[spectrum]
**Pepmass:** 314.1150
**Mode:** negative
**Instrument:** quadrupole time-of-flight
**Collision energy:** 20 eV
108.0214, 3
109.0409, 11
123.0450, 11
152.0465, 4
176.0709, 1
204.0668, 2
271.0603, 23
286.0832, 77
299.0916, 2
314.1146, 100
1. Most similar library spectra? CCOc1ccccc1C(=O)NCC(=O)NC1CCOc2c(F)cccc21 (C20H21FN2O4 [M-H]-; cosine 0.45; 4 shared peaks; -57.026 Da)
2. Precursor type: [M-H]-
3. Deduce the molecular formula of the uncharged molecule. C16H17N3O4
4. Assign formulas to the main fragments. 286.0832 C14H12N3O4-, 271.0603 C13H9N3O4-, 123.0450 C7H7O2-
5. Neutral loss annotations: C2H4 (ethylene) to 286.0832
6. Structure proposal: COc1ccc2c(c1)C(NC(=O)c1cnc(OC)nc1)CCO2
